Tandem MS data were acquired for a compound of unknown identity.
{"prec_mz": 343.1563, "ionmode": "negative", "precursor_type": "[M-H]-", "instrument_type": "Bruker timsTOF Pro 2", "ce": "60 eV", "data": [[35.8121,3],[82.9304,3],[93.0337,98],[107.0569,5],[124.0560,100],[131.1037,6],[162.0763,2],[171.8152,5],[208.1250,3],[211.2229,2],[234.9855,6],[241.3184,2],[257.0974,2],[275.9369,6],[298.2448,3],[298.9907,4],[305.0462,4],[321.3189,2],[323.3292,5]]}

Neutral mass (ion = [M-H]-): 343.1563 + 1.0073 = 344.1636 Da.
Candidates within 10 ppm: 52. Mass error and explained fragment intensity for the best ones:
C13H24N6O3S +1.5 ppm, 83%
C18H21FN4O2 -3.7 ppm, 82%
C9H23F2N8O2P -4.0 ppm, 82%
C14H17FN10 +4.1 ppm, 81%
C15H22F2N4O3 -7.0 ppm, 83%
Candidates C18H21FN4O2 and C13H24N6O3S share identical fragment coverage; final call C18H21FN4O2 (-3.7 ppm, RDBE 10).
Fragment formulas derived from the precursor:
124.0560 C7H7FN-, loss of C11H13N3O2
93.0337 C6H5O-, loss of C12H15FN4O
Pretty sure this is Cc1cc(F)cc(NC(=O)C2CCC(=O)N(C)C2c2cnn(C)c2)c1 - formula checks out as C18H21FN4O2.
